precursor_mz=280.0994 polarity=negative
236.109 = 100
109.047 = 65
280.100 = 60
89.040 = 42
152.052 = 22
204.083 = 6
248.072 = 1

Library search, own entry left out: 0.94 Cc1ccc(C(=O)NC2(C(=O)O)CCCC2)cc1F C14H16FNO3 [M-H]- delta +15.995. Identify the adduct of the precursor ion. [M-H]-. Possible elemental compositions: C14H16FNO4 (+1.2 ppm), C8H17FN5O3P (+4.9 ppm), C9H16F5NO3 (+5.8 ppm), C12H21F2NS2 (-5.9 ppm); 26 CHNOPSFCl formulas within 10 ppm. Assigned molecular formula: C14H16FNO4. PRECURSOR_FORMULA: C14H15FNO4-. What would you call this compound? 1-(3-fluoro-2-methylbenzoyl)-3-methoxypyrrolidine-3-carboxylic acid. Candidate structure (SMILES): COC1(C(=O)O)CCN(C(=O)c2cccc(F)c2C)C1. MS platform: Bruker timsTOF Pro 2. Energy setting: 20/40/60 eV combined. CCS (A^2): 165.7.
